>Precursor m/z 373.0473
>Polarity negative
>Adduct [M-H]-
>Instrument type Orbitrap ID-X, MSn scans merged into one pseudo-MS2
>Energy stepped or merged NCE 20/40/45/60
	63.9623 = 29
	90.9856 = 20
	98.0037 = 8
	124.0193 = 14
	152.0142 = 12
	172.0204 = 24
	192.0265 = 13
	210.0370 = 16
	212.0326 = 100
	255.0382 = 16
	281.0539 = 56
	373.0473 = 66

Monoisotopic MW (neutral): 374.0548. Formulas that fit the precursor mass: C15H13F3N2O4S (-0.6 ppm), C10H14ClF3N6O2S (+1.7 ppm), C15H11ClF4N4O (-3.1 ppm), C12H14N4O8S (+3.6 ppm); 96 CHNOPSFCl formulas within 5 ppm. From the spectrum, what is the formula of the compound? C15H13F3N2O4S. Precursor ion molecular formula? C15H12F3N2O4S-. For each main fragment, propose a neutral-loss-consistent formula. 281.0539 C13H8F3N2O2-; 255.0382 C11H6F3N2O2-; 212.0326 C10H5F3NO-; 192.0265 C10H4F2NO-; 172.0204 C10H3FNO-; 124.0193 C9H2N-; 90.9856 C2H3O2S-; 63.9623 O2S-. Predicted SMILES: c1(=O)[nH]c2c(C(F)(F)F)cccc2cc1C(=O)N1CCS(=O)(=O)CC1.
